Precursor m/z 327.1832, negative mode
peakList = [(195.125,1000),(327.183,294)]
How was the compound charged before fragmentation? [M-H]-. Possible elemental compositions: C12H30Cl2N6 (-1.3 ppm), C9H26FN8O2P (+1.3 ppm), C18H24N4O2 (+1.7 ppm), C14H29FO7 (+2.3 ppm), C18H29FO2S (+9.9 ppm); 30 CHNOPSFCl formulas within 10 ppm. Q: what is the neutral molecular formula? C18H24N4O2. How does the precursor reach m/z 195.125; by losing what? C9H8O. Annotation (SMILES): COCc1n[nH]c(C2CCCCN2C(=O)Cc2ccccc2C)n1. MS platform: Bruker timsTOF Pro 2. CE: 20 eV. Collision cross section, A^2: 183.6.
